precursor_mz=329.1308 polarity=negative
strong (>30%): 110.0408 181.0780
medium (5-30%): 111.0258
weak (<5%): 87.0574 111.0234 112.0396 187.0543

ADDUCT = [M-H]-
CANDIDATE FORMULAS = C18H19FN2O3 (+0.3 ppm), C21H18N2O2 (+3.8 ppm), C13H28ClO5P (+5.4 ppm), C11H24FN2O6P (+7.5 ppm); 60 CHNOPSFCl formulas within 10 ppm
FORMULA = C18H19FN2O3
GROUPS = amide, benzene ring, aryl fluoride
SMILES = CC(=O)N(C)CC(=O)NCc1ccccc1Oc1ccccc1F
NAME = N-{[2-(2-fluorophenoxy)phenyl]methyl}-2-(N-methylacetamido)acetamide
INSTRUMENT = Bruker timsTOF Pro 2
COLLISION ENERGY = 40 eV
CCS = 178.5
